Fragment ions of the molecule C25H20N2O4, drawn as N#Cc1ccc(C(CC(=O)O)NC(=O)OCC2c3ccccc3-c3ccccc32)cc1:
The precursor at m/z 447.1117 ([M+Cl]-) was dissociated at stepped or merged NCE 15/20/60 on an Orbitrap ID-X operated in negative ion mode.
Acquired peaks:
+++ [>30%]: m/z 128.050 [C9H6N-]	189.066 [C10H9N2O2-]	215.045 [C11H7N2O3-]
++ [5-30%]: m/z 41.998 [CNO-]
+ [<5%]: m/z 143.061 [C9H7N2-]	145.077 [C9H9N2-]
